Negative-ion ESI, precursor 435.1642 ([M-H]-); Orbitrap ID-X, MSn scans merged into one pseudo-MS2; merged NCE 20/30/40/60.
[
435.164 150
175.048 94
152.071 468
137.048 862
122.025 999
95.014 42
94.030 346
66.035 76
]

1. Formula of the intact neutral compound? C21H23F3N4O3
2. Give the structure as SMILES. COc1cccc(NC(=O)N2CCC3CN(c4ccc(C(F)(F)F)cn4)CC32)c1OC
